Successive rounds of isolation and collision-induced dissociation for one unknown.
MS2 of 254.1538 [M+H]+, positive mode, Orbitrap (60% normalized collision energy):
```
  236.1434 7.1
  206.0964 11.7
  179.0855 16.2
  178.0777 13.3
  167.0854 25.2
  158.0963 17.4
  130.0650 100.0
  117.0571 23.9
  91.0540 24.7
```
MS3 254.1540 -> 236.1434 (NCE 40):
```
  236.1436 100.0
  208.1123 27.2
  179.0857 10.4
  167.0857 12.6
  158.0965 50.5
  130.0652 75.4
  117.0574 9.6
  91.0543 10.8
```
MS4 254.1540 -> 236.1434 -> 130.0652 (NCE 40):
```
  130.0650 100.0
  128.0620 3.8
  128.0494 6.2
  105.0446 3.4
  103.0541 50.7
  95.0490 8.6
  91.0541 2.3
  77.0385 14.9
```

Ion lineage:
C17H20NO+ -(H2O)-> C17H18N+ -(C8H10)-> C9H8N+
{"formula": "C17H19NO", "smiles": "OC(c1ccccc1)(c1ccccc1)C1CCCN1"}
